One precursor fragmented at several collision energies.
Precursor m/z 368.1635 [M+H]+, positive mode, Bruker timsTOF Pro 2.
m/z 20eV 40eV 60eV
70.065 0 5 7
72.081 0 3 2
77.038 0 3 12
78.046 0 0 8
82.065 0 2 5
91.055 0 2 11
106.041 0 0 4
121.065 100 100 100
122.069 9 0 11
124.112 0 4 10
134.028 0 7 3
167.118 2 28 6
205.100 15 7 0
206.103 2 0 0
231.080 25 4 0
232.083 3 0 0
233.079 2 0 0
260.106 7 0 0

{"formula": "C17H25N3O4S", "smiles": "COc1ccc(CNC(=O)N2CCC(S(=O)(=O)N3CCCC3)C2)cc1"}
